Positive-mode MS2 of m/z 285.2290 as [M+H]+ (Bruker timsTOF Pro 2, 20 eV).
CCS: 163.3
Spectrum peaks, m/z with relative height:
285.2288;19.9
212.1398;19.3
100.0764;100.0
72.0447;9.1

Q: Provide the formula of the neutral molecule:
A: C14H28N4O2
Q: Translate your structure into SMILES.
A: CCN(CC)C(=O)N1CCN(C(=O)N(CC)CC)CC1
